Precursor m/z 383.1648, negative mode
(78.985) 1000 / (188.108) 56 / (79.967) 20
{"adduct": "[M+HCOO]-", "neutral_mass": "338.1664", "candidate_formulas": "C15H20F2N6O (-0.2 ppm), C17H26N2O3S (+0.5 ppm), C15H28F2N2S2 (+1.2 ppm); 42 CHNOPSFCl formulas within 10 ppm", "formula": "C17H26N2O3S", "smiles": "Cc1ccc(C(C)(C)CNC(=O)NCC2(S(C)(=O)=O)CC2)cc1", "instrument": "Bruker timsTOF Pro 2", "collision_energy": "40 eV", "ccs": "202.1"}
